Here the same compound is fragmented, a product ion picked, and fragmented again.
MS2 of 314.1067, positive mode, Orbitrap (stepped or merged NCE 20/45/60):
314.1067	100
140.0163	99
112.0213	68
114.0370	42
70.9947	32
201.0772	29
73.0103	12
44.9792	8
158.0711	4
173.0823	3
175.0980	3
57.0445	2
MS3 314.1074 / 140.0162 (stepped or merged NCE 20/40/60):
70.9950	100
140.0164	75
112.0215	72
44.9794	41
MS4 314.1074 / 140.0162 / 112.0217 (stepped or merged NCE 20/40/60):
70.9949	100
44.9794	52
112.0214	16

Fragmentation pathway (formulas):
C15H16N5OS+, minus C9H10N4 gives C6H6NOS+, minus CO gives C5H6NS+
Adduct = [M+H]+
Formula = C15H15N5OS
Smiles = Cc1nc(-c2cccc(NC(=O)c3sc(C)nc3C)c2)n[nH]1
